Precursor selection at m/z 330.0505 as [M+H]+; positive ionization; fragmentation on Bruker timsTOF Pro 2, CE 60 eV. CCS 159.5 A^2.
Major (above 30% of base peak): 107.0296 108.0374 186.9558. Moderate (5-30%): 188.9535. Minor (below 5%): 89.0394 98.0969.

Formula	C14H17BrFNO2
Smiles	CC1CCCC(C(=O)O)N1Cc1cc(F)ccc1Br
